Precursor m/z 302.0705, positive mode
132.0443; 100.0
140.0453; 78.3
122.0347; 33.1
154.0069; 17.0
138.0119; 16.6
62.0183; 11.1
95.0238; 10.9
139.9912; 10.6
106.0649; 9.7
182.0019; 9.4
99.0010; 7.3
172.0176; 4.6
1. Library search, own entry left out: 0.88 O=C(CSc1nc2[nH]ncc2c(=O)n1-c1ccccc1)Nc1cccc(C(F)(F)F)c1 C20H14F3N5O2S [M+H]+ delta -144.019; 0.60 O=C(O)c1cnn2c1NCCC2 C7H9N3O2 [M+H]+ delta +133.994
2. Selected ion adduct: [M+H]+
3. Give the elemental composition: C13H11N5O2S
4. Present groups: amide; thioether; benzene ring; pyrazole; pyrimidine
5. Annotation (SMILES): NC(=O)CSc1nc2[nH]ncc2c(=O)n1-c1ccccc1
6. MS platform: Orbitrap ID-X
7. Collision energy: 60% (normalized)
